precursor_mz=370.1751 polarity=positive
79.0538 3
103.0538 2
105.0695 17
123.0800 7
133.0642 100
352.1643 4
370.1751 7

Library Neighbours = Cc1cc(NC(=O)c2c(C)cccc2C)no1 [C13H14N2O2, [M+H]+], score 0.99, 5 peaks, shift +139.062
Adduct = [M+H]+
Formula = C20H23N3O4
Smiles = Cc1ccc(C(=O)Nc2cc(C(=O)N3CCOCC3)cn(C)c2=O)cc1C
Instrument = Orbitrap ID-X
Collision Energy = stepped or merged NCE 20/30/60
